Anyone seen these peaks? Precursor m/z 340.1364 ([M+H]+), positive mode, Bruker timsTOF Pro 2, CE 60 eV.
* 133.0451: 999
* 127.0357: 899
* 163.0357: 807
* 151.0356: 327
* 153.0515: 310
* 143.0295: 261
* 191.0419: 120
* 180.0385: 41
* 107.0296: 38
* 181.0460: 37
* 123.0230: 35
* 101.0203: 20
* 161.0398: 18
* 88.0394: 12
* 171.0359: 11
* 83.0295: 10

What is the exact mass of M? 339.1282. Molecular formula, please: C17H19F2NO4. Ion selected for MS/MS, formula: C17H20F2NO4+. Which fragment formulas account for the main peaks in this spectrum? 180.0385 C10H6F2O+; 163.0357 C10H5F2+; 153.0515 C9H7F2+; 151.0356 C9H5F2+; 143.0295 C10H4F+; 133.0451 C9H6F+; 127.0357 C7H5F2+; 107.0296 C7H4F+. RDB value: 8. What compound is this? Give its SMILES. Fc1ccc(C2CC2C(=O)N(CC(=O)O)C2CCOCC2)c(F)c1.
